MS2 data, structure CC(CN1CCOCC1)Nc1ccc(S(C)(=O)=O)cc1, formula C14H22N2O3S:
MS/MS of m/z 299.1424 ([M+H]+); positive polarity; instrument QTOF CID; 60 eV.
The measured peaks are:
84.0816(152) C5H10N+, 91.0550(244), 106.0657(134), 117.0579(340) C8H7N+, 118.0657(779) C8H8N+, 128.1073(511) C7H14NO+, 132.0813(551) C9H10N+, 133.0889(1000) C9H11N+
